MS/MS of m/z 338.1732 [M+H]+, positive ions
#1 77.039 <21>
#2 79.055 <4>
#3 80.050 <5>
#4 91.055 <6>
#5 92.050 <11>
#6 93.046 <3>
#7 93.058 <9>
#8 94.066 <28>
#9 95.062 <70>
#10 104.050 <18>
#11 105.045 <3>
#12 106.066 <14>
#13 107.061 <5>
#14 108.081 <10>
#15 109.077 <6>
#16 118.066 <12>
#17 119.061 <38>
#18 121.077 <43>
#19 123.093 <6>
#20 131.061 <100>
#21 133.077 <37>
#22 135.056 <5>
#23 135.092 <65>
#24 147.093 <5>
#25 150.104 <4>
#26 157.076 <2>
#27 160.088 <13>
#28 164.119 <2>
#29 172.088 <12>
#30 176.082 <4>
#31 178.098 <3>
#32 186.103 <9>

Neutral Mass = 337.1651
Candidate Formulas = C14H20FN7O2 (-1.0 ppm), C17H19N7O (+2.4 ppm), C14H29ClN3O2P (-7.9 ppm), C19H28ClNS (+8.4 ppm), C11H24ClN7O3 (+8.9 ppm); 37 CHNOPSFCl formulas within 10 ppm
Formula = C17H19N7O
Groups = amide; benzene ring; pyrazole
Smiles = Cn1cc(CC2CN(C(=O)Cn3nnnc3-c3ccccc3)C2)cn1
Instrument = Bruker timsTOF Pro 2
Collision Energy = 40 eV
Ccs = 175.1
